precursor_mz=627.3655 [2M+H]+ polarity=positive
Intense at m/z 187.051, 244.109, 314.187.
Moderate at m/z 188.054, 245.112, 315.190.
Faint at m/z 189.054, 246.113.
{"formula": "C18H23N3O2", "fragments": "314.187 C18H24N3O2+; 244.109 C13H14N3O2+; 187.051 C10H7N2O2+", "smiles": "Cc1noc(-c2ccc(C(=O)N(C3CC3)C(C)C(C)C)cc2)n1", "name": "N-cyclopropyl-4-(3-methyl-1,2,4-oxadiazol-5-yl)-N-(3-methylbutan-2-yl)benzamide", "instrument": "Bruker timsTOF Pro 2", "collision_energy": "40 eV", "ccs": "255.3"}
